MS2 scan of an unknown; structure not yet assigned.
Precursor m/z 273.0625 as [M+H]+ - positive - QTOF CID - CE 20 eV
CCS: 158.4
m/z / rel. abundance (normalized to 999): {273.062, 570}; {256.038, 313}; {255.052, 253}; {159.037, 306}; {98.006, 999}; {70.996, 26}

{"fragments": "256.038 C10H8F2N3OS+, 255.052 C10H9F2N4S+, 159.037 C6H5F2N2O+, 98.006 C4H4NS+", "neutral_losses": "H3N (ammonia) to 256.038; H2O (water) to 255.052", "formula": "C10H10F2N4OS", "rdbe": "7", "groups": "amide, pyrazole, thiazole", "smiles": "O=C(NCc1cscn1)c1ccn(CC(F)F)n1", "name": "1-(2,2-difluoroethyl)-N-[(1,3-thiazol-4-yl)methyl]-1H-pyrazole-3-carboxamide"}
